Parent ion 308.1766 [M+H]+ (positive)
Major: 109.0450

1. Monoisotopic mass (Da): 307.1696
2. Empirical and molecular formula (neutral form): C16H22FN3O2
3. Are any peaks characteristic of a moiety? 109.0450 = fluorobenzyl
4. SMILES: CC(C)CNC(=O)CN1CCN(Cc2ccc(F)cc2)C1=O
5. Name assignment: 2-{3-[(4-FLUOROPHENYL)METHYL]-2-OXOIMIDAZOLIDIN-1-YL}-N-(2-METHYLPROPYL)ACETAMIDE
6. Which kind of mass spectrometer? Orbitrap ID-X
7. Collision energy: NCE 60%
